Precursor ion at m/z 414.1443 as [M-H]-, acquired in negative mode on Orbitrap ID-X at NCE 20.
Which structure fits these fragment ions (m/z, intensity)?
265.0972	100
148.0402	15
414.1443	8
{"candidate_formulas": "C22H23F2N3OS (-3.4 ppm), C13H27Cl2N7O4 (+3.4 ppm), C24H21N3O4 (-3.9 ppm), C17H26F4NO4P (-4.8 ppm); 72 CHNOPSFCl formulas within 5 ppm", "formula": "C24H21N3O4", "precursor_ion": "C24H20N3O4-", "groups": "amide; benzene ring; pyrimidine", "smiles": "O=C(NO)c1ccc(Cn2c(=O)n(CCc3ccccc3)c(=O)c3ccccc32)cc1"}
